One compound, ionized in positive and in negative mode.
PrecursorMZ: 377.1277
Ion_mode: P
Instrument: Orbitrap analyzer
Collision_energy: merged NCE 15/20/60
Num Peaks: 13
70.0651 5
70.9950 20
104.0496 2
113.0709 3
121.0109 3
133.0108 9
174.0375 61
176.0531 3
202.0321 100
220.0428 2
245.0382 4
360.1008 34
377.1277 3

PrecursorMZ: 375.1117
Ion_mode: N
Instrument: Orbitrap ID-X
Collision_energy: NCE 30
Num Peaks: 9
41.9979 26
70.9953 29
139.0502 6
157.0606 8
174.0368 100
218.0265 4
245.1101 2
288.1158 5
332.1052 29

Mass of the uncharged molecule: 376.1204 from 377.1277 as [M+H]+; 376.1190 from 375.1117 as [M-H]-.
formula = C17H20N4O4S
fragments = from the [M+H]+ precursor, 360.1008 C17H18N3O4S+, 245.0382 C12H9N2O2S+, 202.0321 C11H8NOS+, 174.0375 C10H8NS+, 70.0651 C4H8N+
smiles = C(=O)(NC(CCCNC(N)=O)C(=O)O)c1sc(-c2ccccc2)nc1C
name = EiM08-03954
